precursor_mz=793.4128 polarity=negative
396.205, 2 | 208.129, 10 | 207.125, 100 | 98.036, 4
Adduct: [2M-H]-
Neutral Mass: 397.2114
Formula: C21H27N5O3
Rdbe: 11
Smiles: Cn1c(C2C(C3CC3)CCN2C(=O)NCc2cccc3c2CCOC3)n[nH]c1=O
Instrument: Bruker timsTOF Pro 2
Collision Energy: 60 eV
Ccs: 267.8
